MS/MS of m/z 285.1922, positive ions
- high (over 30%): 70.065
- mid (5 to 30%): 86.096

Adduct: [M+H]+
Neutral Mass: 284.1848
Formula: C13H24N4O3
Diagnostic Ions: 86.096 = leucine/isoleucine immonium; 70.065 = pyrrolinium (proline/pyrrolidine immonium)
Rdbe: 4
Class: Organic acids and derivatives > Carboxylic acids and derivatives > Amino acids, peptides, and analogues
Smiles: CC(C)CC(NC(=O)C1CCCN1)C(=O)NCC(N)=O
Name: Melanostatin
Reported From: Streptomyces clavifer
Instrument: Orbitrap ID-X
Collision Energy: NCE 60%
